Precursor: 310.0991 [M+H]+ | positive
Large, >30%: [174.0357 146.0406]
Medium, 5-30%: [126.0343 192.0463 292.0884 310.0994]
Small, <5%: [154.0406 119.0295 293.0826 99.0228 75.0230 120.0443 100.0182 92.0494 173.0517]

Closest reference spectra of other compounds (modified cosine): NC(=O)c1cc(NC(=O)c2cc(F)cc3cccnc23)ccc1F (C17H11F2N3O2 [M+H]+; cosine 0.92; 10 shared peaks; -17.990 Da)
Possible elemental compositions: C9H14ClF2N7O (+0.6 ppm), C10H12FN9S (-0.7 ppm), C17H12FN3O2 (+1.5 ppm), C12H15N5O3S (+7.3 ppm); 47 CHNOPSFCl formulas within 10 ppm
Molecular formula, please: C17H12FN3O2
Exercise: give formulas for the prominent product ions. 174.0357 C10H5FNO+; 146.0406 C9H5FN+; 126.0343 C9H4N+
Structure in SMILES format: NC(=O)c1cccc(NC(=O)c2cc(F)cc3cccnc23)c1
Instrument: Bruker timsTOF Pro 2
Which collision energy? stepped 20/40/60 eV
Collision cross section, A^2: 173.1
